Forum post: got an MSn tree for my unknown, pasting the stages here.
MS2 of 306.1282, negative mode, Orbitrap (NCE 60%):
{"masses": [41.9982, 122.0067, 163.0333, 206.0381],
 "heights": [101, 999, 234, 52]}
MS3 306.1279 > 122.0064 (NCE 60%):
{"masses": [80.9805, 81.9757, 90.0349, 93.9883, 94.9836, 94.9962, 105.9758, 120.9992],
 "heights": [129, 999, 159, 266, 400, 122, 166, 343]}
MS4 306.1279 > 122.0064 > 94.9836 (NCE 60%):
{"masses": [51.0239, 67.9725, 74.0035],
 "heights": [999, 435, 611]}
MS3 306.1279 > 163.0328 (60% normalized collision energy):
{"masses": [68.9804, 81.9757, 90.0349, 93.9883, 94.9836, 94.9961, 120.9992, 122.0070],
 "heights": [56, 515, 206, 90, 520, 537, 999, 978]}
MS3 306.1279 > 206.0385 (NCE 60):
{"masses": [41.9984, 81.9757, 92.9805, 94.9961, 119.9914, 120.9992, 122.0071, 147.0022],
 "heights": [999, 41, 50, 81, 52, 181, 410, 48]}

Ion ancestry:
C15H20N3O2S- -(C7H13NO2)-> C8H7N2S-
C15H20N3O2S- -(C6H12O)-> C9H8N3OS-
adduct: [M-H]-
formula: C15H21N3O2S
smiles: Cc1nc(-c2c[nH]c(C(=O)NC(C)(C)C(C)(C)O)c2)cs1
